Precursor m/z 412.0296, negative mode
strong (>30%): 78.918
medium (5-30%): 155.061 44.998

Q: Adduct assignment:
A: [M+HCOO]-
Q: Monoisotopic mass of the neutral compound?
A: 367.0320
Q: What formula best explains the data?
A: C18H14BrN3O
Q: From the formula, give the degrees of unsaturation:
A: 13
Q: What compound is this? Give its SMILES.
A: O=C(NCc1ccccc1Br)c1ccc(-c2cccnc2)nc1
Q: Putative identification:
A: N-[(2-BROMOPHENYL)METHYL]-[2,3'-BIPYRIDINE]-5-CARBOXAMIDE
Q: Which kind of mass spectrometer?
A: Orbitrap ID-X
Q: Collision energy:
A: 60% (normalized)
